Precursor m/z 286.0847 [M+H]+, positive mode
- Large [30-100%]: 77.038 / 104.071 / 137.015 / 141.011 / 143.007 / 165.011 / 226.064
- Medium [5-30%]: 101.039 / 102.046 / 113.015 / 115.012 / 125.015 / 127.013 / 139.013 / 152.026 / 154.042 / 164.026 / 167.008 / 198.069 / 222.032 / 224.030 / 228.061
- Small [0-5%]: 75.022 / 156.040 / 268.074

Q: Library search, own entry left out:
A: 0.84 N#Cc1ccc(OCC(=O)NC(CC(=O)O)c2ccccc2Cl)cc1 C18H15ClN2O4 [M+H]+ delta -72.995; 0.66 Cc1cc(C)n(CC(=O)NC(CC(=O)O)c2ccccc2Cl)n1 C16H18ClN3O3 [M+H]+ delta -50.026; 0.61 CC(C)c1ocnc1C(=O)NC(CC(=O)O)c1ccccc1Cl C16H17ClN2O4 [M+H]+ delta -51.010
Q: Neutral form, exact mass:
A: 285.0768
Q: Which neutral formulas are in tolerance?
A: C12H16FN3S2 (+1.6 ppm), C13H16ClNO4 (+2.2 ppm), C9H17F2N3OS2 (-2.4 ppm), C10H18F2NO2PS (+3.6 ppm), C10H20ClNO4S (-9.6 ppm); 37 CHNOPSFCl formulas within 10 ppm
Q: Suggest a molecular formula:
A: C13H16ClNO4
Q: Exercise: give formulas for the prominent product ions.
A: 226.064 C11H13ClNO2+, 165.011 C9H6ClO+, 137.015 C8H6Cl+, 104.071 C4H10NO2+, 77.038 C6H5+
Q: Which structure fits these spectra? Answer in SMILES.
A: CCOCC(=O)NC(CC(=O)O)c1ccccc1Cl
Q: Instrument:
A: Bruker timsTOF Pro 2
Q: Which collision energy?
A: stepped 20/40/60 eV
Q: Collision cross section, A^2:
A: 159.8
